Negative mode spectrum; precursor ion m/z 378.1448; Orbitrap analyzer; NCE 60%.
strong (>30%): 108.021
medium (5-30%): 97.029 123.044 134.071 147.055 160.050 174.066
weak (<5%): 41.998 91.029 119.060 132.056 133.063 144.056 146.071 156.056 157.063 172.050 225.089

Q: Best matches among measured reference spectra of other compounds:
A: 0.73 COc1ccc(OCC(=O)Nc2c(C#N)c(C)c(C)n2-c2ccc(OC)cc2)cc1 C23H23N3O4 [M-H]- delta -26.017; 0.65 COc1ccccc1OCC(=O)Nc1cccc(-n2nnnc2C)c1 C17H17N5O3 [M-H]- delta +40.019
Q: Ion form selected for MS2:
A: [M-H]-
Q: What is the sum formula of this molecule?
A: C21H21N3O4
Q: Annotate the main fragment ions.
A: 174.066 C9H8N3O-; 160.050 C8H6N3O-; 147.055 C8H7N2O-; 134.071 C7H8N3-; 133.063 C7H7N3-; 123.044 C7H7O2-
Q: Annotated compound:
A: N-[3-cyano-1-(2-furylmethyl)-4,5-dimethyl-1H-pyrrol-2-yl]-2-(2-methoxyphenoxy)acetamide
Q: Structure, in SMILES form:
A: COc1ccccc1OCC(=O)Nc1c(C#N)c(C)c(C)n1Cc1ccco1
